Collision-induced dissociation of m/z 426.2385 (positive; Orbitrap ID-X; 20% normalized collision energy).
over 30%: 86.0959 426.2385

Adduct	[M+H]+
Formula	C24H31N3O4
Fragments	86.0959 C5H12N+
Smiles	CCN(CC)CC(=O)N1N=C(c2ccc(OC)cc2)CC1c1cccc(OC)c1OC
